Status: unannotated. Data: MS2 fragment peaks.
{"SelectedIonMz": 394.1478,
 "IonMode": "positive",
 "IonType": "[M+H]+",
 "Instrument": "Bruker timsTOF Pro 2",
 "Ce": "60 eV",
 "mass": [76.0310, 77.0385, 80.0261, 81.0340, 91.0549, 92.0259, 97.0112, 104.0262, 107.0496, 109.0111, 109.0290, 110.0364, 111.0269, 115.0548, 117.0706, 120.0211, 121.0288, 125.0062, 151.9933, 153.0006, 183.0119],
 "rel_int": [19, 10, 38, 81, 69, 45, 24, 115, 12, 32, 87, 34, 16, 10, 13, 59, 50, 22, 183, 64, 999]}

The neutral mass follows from [M+H]+ as 394.1478 - 1.0073 = 393.1405 Da.
Of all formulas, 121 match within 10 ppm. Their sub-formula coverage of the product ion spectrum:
C20H24FNO4S -1.2 ppm, 100%
C23H23NO3S +1.7 ppm, 100%
C13H21F2N7O3S +2.7 ppm, 100%
Rather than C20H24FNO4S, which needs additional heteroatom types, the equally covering C23H23NO3S is selected (+1.7 ppm, RDBE 13).
Observed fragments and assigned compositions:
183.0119 C8H7O3S+, loss of C15H17N
153.0006 C7H5O2S+, loss of C16H19NO
151.9933 C7H4O2S+, loss of C16H20NO
109.0111 C6H5S+, loss of C17H19NO3
104.0262 C7H4O+, loss of C16H20NO2S
91.0549 C7H7+, loss of C16H17NO3S; benzyl/tropylium
Verdict: CS(=O)(=O)c1ccccc1C(=O)NCCC(c1ccccc1)c1ccccc1 (formula C23H23NO3S).
